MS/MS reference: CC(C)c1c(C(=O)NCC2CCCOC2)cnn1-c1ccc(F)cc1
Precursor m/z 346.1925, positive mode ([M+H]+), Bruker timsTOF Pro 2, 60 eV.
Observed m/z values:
95.0290	149	C6H4F+
122.0402	219
124.0874	116	C6H10N3+
148.0556	123
161.0596	180
162.0714	153
163.0396	125
187.0671	351	C11H8FN2+
215.0621	999	C12H8FN2O+
231.0932	250	C13H12FN2O+
